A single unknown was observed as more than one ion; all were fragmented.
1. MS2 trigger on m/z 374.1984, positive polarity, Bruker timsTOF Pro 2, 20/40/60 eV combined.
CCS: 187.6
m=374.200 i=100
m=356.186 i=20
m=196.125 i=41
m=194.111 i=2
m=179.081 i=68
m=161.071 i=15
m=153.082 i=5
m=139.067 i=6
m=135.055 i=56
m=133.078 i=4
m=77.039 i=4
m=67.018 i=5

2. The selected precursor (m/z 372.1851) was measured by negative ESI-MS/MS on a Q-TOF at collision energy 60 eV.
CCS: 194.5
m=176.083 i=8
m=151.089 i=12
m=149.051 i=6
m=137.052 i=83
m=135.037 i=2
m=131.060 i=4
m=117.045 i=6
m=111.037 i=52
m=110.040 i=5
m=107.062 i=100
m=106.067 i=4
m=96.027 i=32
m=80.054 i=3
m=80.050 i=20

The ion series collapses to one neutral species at 373.1911 from 374.1984 as [M+H]+, 373.1924 from 372.1851 as [M-H]-.
1. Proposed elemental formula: C19H24FN5O2
2. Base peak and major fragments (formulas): from the [M+H]+ precursor, 356.186 C19H23FN5O+; 196.125 C10H15FN3+; 179.081 C9H11N2O2+; 161.071 C9H9N2O+; 135.055 C7H7N2O+
3. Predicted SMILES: CC1Cc2c(C(=O)N3CCCN(c4cncc(F)c4)CC3)n[nH]c2C(C)O1
